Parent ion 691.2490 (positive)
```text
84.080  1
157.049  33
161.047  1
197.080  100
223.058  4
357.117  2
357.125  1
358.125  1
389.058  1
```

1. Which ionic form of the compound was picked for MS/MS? [2M+Na]+
2. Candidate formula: C16H14N8O
3. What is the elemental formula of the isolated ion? C32H28N16NaO2+
4. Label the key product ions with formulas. 223.058 C10H8N4NaO+, 197.080 C9H10N4Na+, 157.049 C6H6N4Na+
5. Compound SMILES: O=C(NCc1nncn1-c1ccccc1)Nc1nc2ccccn2n1
6. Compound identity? 3-[(4-phenyl-4H-1,2,4-triazol-3-yl)methyl]-1-{[1,2,4]triazolo[1,5-a]pyridin-2-yl}urea
7. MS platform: Bruker timsTOF Pro 2
8. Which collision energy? 60 eV
9. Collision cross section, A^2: 269.0
